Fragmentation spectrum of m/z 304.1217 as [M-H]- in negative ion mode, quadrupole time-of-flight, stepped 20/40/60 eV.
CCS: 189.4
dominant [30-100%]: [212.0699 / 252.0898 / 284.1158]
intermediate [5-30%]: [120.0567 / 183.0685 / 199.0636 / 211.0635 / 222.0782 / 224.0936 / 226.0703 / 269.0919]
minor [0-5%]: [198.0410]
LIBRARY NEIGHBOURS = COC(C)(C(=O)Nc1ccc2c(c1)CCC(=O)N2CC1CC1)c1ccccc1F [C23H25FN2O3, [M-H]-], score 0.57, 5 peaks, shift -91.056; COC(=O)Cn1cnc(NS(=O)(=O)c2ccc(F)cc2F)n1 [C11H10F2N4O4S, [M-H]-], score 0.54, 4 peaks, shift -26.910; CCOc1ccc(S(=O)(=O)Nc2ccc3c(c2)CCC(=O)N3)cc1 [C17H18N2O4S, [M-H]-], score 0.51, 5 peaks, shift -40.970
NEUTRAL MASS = 305.1288
FORMULA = C14H16FN5O2
SMILES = COC1CC(c2nc(C)n[nH]2)N(C(=O)c2ccncc2F)C1
NAME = 3-fluoro-4-[(2S,4R)-4-methoxy-2-(3-methyl-1H-1,2,4-triazol-5-yl)pyrrolidine-1-carbonyl]pyridine
